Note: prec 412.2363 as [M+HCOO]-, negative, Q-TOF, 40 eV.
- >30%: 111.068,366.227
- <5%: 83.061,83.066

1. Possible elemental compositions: C21H29N5O (+2.4 ppm), C17H34FNO6 (+2.9 ppm), C21H37NS2 (+3.7 ppm), C20H33NO5 (+6.1 ppm); 23 CHNOPSFCl formulas within 10 ppm
2. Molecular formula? C21H29N5O
3. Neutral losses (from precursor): CH2O2 (formic acid from the adduct) to 366.227
4. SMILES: CC(C)n1cnnc1CN(C)C(=O)NC1C2CCC1Cc1ccccc1C2
